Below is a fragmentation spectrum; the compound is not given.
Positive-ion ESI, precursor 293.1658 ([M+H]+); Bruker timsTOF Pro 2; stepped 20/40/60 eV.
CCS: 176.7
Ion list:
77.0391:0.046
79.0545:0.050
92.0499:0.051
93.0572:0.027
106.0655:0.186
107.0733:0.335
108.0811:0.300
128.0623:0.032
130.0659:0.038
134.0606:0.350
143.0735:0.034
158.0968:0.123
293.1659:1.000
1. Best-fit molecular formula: C19H20N2O
2. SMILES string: Cc1ccc(CC(=O)N2Cc3ccccc3C3(CC3)C2)cn1
